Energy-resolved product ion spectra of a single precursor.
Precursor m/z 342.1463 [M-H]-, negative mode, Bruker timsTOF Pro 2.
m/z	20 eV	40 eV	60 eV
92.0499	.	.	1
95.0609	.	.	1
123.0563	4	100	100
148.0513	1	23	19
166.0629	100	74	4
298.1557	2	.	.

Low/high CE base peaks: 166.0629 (C7H8N3O2-) / 123.0563 (C6H7N2O-).
1. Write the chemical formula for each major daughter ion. 166.0629 C7H8N3O2-, 148.0513 C7H6N3O-, 123.0563 C6H7N2O-
2. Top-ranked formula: C18H21N3O4
3. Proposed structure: CCC(CNC(=O)c1c(C)c(C)n[nH]c1=O)(C(=O)O)c1ccccc1
4. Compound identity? 2-{[(5,6-dimethyl-3-oxo-2,3-dihydropyridazin-4-yl)formamido]methyl}-2-phenylbutanoic acid
